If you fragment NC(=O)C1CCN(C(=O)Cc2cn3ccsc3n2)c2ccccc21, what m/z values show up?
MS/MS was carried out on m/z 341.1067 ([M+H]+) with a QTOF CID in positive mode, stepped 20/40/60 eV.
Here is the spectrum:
TALL (>30%): 137.0173 [C6H5N2S+], 165.0123 [C7H5N2OS+], 341.1074 [C17H17N4O2S+]
MEDIUM (5-30%): 111.0017, 132.0813 [C9H10N+], 183.0229
SHORT (<5%): 177.1028 [C10H13N2O+], 203.0822 [C11H11N2O2+]
Collision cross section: 175.7
